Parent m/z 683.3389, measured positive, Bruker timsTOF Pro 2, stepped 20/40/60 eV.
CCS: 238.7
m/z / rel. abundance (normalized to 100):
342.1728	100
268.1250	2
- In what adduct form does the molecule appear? [2M+H]+
- MONOISOTOPIC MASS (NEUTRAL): 341.1652
- Formula, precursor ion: C36H41F2N10O2+
- Peak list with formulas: 342.1728 C18H21FN5O+
- Which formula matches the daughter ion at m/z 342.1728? C18H21FN5O+
- Write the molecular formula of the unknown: C18H20FN5O
- What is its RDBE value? 11
- Which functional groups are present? urea, benzene ring, piperidine, aryl fluoride
- Give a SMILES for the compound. Cc1cc(-c2cccc(F)c2)nnc1N1CCC2C(C1)NC(=O)N2C
